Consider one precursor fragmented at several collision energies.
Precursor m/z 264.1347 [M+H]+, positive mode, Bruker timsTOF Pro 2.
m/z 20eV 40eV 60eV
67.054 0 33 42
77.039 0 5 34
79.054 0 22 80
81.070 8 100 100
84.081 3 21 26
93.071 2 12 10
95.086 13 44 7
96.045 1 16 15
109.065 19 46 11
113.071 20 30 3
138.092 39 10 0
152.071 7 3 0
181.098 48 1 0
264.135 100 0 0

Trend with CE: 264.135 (C13H18N3O3+) dominant early, 81.070 (C6H9+) dominant late.
Fragments: 181.098 C9H13N2O2+, 138.092 C8H12NO+, 113.071 C5H9N2O+, 109.065 C7H9O+, 96.045 C5H6NO+, 95.086 C7H11+, 93.071 C7H9+, 84.081 C5H10N+
Formula: C13H17N3O3
Smiles: Cc1cc(CN2C(=O)CC3(CCCC3)NC2=O)no1
Name: 8-[(5-methyl-1,2-oxazol-3-yl)methyl]-6,8-diazaspiro[4.5]decane-7,9-dione
